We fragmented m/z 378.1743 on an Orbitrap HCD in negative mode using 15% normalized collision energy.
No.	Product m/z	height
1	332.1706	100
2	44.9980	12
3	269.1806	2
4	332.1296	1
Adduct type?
[M+HCOO]-
Molecular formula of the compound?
C19H27NO2S
Deduce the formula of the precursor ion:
C20H28NO4S-
Annotated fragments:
332.1706 C19H26NO2S-
Structure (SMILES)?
C[S+]([O-])Cc1cccc(NC(=O)C2CCC3CCCCC3C2)c1
Identity:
N-[3-(methanesulfinylmethyl)phenyl]-decahydronaphthalene-2-carboxamide
